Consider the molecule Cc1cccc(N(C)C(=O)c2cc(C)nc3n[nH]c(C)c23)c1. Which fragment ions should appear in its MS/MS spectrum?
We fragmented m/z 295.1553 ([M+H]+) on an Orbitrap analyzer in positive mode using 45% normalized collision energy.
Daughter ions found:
mass/charge	Abundance
118.065	0.02
119.060	0.02
120.081	0.14
122.071	0.21
146.071	0.24
147.079	1.00
148.087	0.11
150.102	0.02
158.096	0.03
162.066	0.05
174.066	0.05
176.082	0.04
198.091	0.05
226.134	0.03
236.118	0.17
237.113	0.03
251.128	0.05
252.137	0.07
267.161	0.21
295.156	0.18
